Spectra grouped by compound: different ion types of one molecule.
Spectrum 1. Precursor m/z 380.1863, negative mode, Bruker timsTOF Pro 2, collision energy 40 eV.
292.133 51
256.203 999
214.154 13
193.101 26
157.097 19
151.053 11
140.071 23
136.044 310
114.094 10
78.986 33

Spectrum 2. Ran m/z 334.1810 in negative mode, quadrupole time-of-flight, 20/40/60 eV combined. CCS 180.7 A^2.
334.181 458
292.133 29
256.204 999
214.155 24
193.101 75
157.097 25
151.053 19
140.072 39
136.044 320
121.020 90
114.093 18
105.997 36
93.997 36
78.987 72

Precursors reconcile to 335.1881 from 380.1863 as [M+HCOO]-; 335.1883 from 334.1810 as [M-H]-.
- Deduce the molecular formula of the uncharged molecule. C14H29N3O4S
- Fragmentation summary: from the [M-H]- precursor, 256.204 C13H26N3O2-; 193.101 C7H17N2O2S-; 136.044 C4H10NO2S-; 121.020 C3H7NO2S-; 78.987 CH3O2S-
- Please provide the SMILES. CC(C)N(CCCNC(=O)CNC(=O)C(C)(C)C)S(C)(=O)=O
